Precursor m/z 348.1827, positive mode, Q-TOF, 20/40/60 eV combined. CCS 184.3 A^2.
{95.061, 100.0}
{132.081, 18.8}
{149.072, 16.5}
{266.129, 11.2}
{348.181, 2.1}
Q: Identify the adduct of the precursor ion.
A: [M+H]+
Q: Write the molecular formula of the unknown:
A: C20H21N5O
Q: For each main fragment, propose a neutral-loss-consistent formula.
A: 266.129 C16H16N3O+; 149.072 C8H9N2O+; 95.061 C5H7N2+
Q: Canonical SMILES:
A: CN(Cc1cnn(C)c1)c1ncccc1C(=O)N1CCc2ccccc21
